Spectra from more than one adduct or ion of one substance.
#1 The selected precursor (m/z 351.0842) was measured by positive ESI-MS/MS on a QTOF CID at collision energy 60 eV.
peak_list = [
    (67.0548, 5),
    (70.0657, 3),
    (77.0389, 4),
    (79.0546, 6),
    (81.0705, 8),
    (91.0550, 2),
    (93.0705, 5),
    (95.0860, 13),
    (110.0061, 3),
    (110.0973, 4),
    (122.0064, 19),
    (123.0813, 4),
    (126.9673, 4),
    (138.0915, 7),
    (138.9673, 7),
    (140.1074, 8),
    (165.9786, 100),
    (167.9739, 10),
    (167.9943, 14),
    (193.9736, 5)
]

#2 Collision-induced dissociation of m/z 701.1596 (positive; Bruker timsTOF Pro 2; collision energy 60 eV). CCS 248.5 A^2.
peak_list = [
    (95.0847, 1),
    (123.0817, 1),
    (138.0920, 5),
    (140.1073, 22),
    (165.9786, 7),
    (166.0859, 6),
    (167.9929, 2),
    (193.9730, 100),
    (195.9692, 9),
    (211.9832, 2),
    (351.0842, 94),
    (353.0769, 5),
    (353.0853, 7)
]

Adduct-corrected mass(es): 350.0769 from 351.0842 as [M+H]+; 350.0762 from 701.1596 as [2M+H]+.
{"formula": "C16H18N2O3S2", "fragments": "from the [2M+H]+ precursor, 193.9730 C8H4NOS2+; 166.0859 C9H12NO2+; 165.9786 C7H4NS2+; 140.1073 C8H14NO+; 138.0920 C8H12NO+", "smiles": "O=C(O)CCC1CCCCN1C(=O)c1cnc(-c2cccs2)s1"}
